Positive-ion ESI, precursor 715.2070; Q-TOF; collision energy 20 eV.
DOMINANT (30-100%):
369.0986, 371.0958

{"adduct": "[2M+Na]+", "neutral_mass": "346.1084", "formula": "C18H19ClN2O3"}
